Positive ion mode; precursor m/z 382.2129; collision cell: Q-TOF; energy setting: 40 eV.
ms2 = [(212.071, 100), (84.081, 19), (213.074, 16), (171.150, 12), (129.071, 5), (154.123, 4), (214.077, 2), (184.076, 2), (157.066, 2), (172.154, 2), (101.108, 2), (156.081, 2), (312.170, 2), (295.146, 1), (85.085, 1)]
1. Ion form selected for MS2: [M+H]+
2. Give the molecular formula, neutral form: C22H27N3O3
3. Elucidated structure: CCCC(=O)NC1CCCN(C(=O)c2cc(-c3ccccc3)c(C)[nH]c2=O)C1
